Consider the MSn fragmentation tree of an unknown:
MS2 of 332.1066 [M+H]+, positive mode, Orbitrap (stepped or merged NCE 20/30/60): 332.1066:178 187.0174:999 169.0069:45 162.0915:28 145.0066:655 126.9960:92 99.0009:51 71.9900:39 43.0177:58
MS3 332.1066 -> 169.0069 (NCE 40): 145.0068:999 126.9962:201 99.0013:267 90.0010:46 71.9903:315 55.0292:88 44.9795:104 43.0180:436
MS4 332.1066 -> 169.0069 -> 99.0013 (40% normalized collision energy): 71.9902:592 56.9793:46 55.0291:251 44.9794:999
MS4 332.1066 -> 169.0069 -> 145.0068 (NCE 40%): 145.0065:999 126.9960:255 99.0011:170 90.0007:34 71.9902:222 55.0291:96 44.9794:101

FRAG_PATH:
C16H18N3O3S+ -(C10H13NO)-> C6H5N2O2S+ -(C3H2O2)-> C3H3N2S+
C16H18N3O3S+ -(C10H13NO)-> C6H5N2O2S+ -(C2)-> C4H5N2O2S+
- Give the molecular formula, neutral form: C16H17N3O3S
- Can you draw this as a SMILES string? COc1cccc2c1N(C(=O)c1csc(NC(C)=O)n1)CCC2
